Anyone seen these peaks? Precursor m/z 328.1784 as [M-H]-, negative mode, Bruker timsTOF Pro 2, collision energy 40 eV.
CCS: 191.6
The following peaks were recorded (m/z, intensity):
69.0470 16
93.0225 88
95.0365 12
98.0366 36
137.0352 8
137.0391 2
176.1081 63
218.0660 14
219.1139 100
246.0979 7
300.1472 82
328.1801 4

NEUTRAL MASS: 329.1852
FRAGMENTS: 300.1472 C15H18N5O2-; 246.0979 C11H12N5O2-; 219.1139 C12H15N2O2-; 218.0660 C9H8N5O2-; 176.1081 C11H14NO-; 137.0352 C6H5N2O2-; 95.0365 C3H3N4-
NEUTRAL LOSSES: C2H4 (ethylene) to 300.1472
FORMULA: C17H23N5O2
GROUPS: amide, pyridine
SMILES: CCn1cnnc1CNC(=O)c1ccnc(OC2CCCCC2)c1
